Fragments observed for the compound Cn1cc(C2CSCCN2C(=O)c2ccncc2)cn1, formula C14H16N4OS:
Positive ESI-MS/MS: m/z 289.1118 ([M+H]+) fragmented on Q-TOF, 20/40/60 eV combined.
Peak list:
- m=79.042;h=22
- m=80.050;h=28
- m=93.058;h=16
- m=135.056;h=44
- m=139.033;h=15
- m=181.044;h=29
- m=182.075;h=28
- m=289.112;h=100
CCS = 172.6
